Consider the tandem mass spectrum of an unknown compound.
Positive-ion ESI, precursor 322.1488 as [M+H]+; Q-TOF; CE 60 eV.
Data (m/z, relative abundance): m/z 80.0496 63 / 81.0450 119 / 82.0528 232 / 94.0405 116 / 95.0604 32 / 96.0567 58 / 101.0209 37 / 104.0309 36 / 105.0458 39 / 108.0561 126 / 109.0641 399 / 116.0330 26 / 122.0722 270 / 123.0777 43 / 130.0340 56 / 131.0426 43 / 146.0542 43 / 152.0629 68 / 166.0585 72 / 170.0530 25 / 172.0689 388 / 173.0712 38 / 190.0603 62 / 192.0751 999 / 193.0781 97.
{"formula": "C12H18F3N5O2", "smiles": "CC(C)NC(=O)NC(=O)C(C)Nc1ccn(CC(F)(F)F)n1"}
